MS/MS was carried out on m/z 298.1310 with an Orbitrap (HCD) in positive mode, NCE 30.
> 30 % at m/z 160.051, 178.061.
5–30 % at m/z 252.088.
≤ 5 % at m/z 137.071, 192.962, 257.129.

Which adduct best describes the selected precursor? [M+H]+. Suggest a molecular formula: C15H15N5O2. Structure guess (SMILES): C(C)Oc1ncccc1NC(=O)c1cnn2ccc(C)nc12.
